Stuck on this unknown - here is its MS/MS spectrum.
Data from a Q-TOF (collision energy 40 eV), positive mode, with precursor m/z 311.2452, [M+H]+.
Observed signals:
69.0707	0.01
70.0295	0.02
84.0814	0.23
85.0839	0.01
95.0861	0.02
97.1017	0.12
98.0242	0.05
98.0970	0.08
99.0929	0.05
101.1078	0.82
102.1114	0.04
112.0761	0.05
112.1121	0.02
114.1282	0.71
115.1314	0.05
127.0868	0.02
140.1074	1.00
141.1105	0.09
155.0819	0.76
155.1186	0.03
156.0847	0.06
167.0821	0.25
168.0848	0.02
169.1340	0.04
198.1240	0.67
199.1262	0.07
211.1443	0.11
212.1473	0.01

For [M+H]+ the neutral molecule weighs 311.2452 - 1.0073 = 310.2379.
Exam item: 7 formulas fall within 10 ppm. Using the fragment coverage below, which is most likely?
C16H30N4O2 +3.4 ppm, 90%
C11H31ClN8 +6.1 ppm, 43%
C21H30N2 -9.6 ppm, 37%
The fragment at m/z 98.0242 argues against C11H31ClN8, since only C16H30N4O2 gives a fit, namely C4H4NO2+.
Formula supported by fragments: C16H30N4O2, +3.4 ppm, RDBE 4.
Interpreting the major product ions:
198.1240 C9H16N3O2+, loss of C7H15N
167.0821 C8H11N2O2+, loss of C8H20N2
155.0819 C7H11N2O2+, loss of C9H20N2
140.1074 C8H14NO+, loss of C8H17N3O
114.1282 C7H16N+, loss of C9H15N3O2
101.1078 C5H13N2+, loss of C11H18N2O2
84.0814 C5H10N+, loss of C11H21N3O2; tetrahydropyridinium (piperidine type)
Which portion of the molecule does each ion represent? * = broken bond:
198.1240 *C(=O)NCCC(=O)N1CCN(C)CC1
140.1074 *C(=O)N1CCCC(C)(C)C1
114.1282 *N1CCCC(C)(C)C1
101.1078 *N1CCN(C)CC1
ID: CN1CCN(C(=O)CCNC(=O)N2CCCC(C)(C)C2)CC1  FORMULA: C16H30N4O2
